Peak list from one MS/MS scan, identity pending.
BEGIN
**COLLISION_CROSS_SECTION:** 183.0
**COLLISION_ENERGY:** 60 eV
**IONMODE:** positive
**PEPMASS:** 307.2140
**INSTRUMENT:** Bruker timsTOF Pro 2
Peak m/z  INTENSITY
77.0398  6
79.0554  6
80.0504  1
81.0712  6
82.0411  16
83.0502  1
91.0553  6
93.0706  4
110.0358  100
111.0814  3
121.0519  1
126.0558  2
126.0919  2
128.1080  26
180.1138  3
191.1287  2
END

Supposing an [M+H]+ ion, M works out to 307.2140 - 1.0073 = 306.2067 Da.
12 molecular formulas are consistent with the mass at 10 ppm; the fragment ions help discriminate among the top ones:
C13H27FN4O3 0.0 ppm, 99%
C14H31N2O3P -1.7 ppm, 86%
C16H26N4O2 +3.7 ppm, 100%
Fragment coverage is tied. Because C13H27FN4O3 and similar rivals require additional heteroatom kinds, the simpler C16H26N4O2 is chosen (+3.7 ppm; RDBE 6).
Here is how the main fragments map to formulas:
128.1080 C7H14NO+, loss of C9H13N3O
110.0358 C4H4N3O+, loss of C12H23NO
91.0553 C7H7+, loss of C9H20N4O2
82.0411 C3H4N3+, loss of C13H23NO2
81.0712 C6H9+, loss of C10H18N4O2
79.0554 C6H7+, loss of C10H20N4O2
77.0398 C6H5+, loss of C10H22N4O2
Structural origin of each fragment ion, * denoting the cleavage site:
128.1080 *N1CCC2(CCOC2)C1
110.0358 *C(=O)Nc1ccn(*)n1
82.0411 *Nc1ccn(*)n1
Record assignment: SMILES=CC(C)CCn1ccc(NC(=O)N2CCC3(CCOC3)C2)n1; formula=C16H26N4O2
Some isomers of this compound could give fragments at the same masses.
